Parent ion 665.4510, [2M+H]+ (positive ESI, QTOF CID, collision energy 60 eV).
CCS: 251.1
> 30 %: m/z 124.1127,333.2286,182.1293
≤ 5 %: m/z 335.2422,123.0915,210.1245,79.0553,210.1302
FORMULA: C18H28N4O2
SMILES: Cc1nc(CC2CCCN(C(=O)C3CC4CCCCC4N3)C2)no1
